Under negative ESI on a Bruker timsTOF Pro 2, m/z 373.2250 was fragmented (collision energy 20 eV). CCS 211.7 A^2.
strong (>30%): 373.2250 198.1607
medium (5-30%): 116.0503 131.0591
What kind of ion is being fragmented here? [M+HCOO]-
Monoisotopic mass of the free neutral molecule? 328.2263
Precursor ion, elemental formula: C20H29N4O3-
Neutral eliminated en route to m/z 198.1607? C10H9NO2
Formula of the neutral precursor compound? C19H28N4O
RDB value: 8
Can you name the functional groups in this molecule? tertiary amine; nitrile; urea; benzene ring
Deduced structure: C1(NC(=O)NCCc2cccc(C#N)c2)CCC(CN(C)C)CC1
